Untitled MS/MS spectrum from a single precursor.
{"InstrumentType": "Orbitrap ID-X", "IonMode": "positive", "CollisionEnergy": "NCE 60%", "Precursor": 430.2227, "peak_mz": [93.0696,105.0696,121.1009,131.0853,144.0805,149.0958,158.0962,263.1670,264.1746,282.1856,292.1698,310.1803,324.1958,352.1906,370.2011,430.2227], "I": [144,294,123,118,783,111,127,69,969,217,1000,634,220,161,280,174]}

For [M+H]+ the neutral molecule weighs 430.2227 - 1.0073 = 429.2154.
46 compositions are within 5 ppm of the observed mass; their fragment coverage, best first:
C24H31NO6 +0.7 ppm, 100%
C17H31N7O4S -0.9 ppm, 100%
C18H32N5O5P +3.1 ppm, 100%
C17H28FN7O5 +4.3 ppm, 100%
C25H27N5O2 -2.5 ppm, 97%
Tie-break: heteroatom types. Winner C24H31NO6 (+0.7 ppm, RDBE 10); runner-up C17H31N7O4S needs more element kinds.
Fragments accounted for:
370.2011 C22H28NO4+, loss of acetic acid (C2H4O2)
352.1906 C22H26NO3+, loss of C2H6O3
324.1958 C21H26NO2+, loss of C3H6O4
310.1803 C20H24NO2+, loss of C4H8O4
292.1698 C20H22NO+, loss of C4H10O5
282.1856 C19H24NO+, loss of C5H8O5
264.1746 C19H22N+, loss of C5H10O6
Give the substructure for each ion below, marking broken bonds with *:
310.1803 *C1CC2(C)CN3C4CC56CC(=C)C7C(O)C5C(C1)(C42)C3C6(O)C7*
We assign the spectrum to Guan-fu base A, formula C24H31NO6, SMILES C1C2C3C4(C)CC(OC(C)=O)CC35C3C(O)C6C(=C)CC13C(O)(C6OC(C)=O)C5N2C4.
